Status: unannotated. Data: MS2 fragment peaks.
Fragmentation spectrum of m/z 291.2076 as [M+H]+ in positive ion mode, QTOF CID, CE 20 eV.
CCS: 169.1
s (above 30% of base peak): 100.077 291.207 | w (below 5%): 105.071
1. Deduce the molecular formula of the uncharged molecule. C17H26N2O2
2. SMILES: CCC(Cc1ccc(C)cc1)NC(=O)CN1CCOCC1
